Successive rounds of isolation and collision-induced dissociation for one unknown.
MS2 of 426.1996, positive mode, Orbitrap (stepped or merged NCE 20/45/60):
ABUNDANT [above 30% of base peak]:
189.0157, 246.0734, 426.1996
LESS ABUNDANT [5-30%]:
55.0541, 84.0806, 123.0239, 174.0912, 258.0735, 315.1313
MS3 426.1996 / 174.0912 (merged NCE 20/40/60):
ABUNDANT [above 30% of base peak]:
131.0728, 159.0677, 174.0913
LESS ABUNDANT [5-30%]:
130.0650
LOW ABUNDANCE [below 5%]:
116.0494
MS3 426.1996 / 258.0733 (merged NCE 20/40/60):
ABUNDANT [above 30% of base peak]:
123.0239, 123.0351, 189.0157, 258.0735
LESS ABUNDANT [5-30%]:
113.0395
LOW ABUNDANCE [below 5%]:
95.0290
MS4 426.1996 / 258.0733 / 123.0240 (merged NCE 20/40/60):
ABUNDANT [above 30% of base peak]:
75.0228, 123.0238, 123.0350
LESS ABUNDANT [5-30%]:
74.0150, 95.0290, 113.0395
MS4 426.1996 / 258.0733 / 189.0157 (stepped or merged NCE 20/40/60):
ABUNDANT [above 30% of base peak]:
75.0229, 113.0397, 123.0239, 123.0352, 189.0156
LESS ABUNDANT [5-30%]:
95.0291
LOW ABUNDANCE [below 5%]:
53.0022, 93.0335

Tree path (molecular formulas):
C21H27F3N3O3+, minus C10H15F3N2O2 gives C11H12NO+
C21H27F3N3O3+, minus C9H16N2O gives C12H11F3NO2+, minus C5H7F2NO gives C7H4FO+
C21H27F3N3O3+, minus C9H16N2O gives C12H11F3NO2+, minus C4H7N gives C8H4F3O2+
- Which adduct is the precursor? [M+H]+
- Empirical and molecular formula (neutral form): C21H26F3N3O3
- Annotation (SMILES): O=C(c1ccccc1OC(F)(F)F)N1CCCN(C2CCN(CC3CC3)C2=O)CC1
- What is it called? 1-(CYCLOPROPYLMETHYL)-3-{4-[2-(TRIFLUOROMETHOXY)BENZOYL]-1,4-DIAZEPAN-1-YL}PYRROLIDIN-2-ONE
